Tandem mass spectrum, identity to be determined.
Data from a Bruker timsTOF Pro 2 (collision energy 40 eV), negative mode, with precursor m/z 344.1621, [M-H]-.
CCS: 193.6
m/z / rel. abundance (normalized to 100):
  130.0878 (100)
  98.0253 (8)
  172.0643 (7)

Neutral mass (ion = [M-H]-): 344.1621 + 1.0073 = 345.1694 Da.
For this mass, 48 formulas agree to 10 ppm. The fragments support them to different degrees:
C11H23N9O2S -0.5 ppm, 100%
C18H23N3O4 +1.5 ppm, 100%
C16H28NO5P -3.3 ppm, 100%
Tie-break: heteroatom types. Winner C18H23N3O4 (+1.5 ppm, RDBE 9); runner-up C11H23N9O2S needs more element kinds.
With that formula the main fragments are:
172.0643 C10H8N2O-, loss of C8H14NO3
130.0878 C6H12NO2-, loss of C12H10N2O2
98.0253 C4H4NO2-, loss of C14H18N2O2
Verdict: Cc1ccc(-c2noc(CCC(=O)NC(C(=O)O)C(C)(C)C)n2)cc1 (formula C18H23N3O4).
